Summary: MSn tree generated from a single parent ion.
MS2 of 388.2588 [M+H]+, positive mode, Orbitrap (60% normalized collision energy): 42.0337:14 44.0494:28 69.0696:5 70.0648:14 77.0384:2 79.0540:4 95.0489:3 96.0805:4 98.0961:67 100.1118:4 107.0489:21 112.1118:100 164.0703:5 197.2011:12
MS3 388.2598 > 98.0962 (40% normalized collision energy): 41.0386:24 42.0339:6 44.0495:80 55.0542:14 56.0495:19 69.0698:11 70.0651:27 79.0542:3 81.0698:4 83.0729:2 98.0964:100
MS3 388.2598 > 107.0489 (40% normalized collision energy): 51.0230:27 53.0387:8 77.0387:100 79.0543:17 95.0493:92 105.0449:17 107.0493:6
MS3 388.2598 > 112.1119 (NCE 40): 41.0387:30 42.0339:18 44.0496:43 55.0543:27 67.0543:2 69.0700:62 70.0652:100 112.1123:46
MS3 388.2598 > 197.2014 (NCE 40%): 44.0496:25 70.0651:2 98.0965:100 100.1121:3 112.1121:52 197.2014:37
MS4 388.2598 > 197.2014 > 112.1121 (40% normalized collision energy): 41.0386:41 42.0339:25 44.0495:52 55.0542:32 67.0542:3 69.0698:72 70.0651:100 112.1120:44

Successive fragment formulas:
C22H34N3O3+ -(C16H22N2O3)-> C6H12N+
C22H34N3O3+ -(C15H27N3O2)-> C7H7O+
C22H34N3O3+ -(C15H20N2O3)-> C7H14N+
C22H34N3O3+ -(C10H9NO3)-> C12H25N2+ -(C5H11N)-> C7H14N+
- Elemental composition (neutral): C22H33N3O3
- Assigned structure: CC1CCN(CC2CCCN(C(=O)CNC(=O)COc3ccccc3)C2)CC1
